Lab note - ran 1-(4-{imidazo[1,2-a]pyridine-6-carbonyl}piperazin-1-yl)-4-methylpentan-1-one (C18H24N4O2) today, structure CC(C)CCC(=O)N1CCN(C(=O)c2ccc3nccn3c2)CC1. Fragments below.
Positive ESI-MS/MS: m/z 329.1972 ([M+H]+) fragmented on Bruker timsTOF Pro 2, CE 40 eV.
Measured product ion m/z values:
(81.0696, 0.028);(117.0455, 0.073);(118.0525, 0.061);(119.0607, 0.180);(145.0403, 0.284);(147.0558, 0.744);(160.0876, 0.027);(161.0720, 0.040);(162.0667, 0.074);(163.0508, 0.255);(168.1385, 0.063);(171.0563, 0.026);(173.0588, 0.038);(174.0667, 0.106);(188.0826, 0.183);(231.1244, 0.154);(329.1981, 1.000)
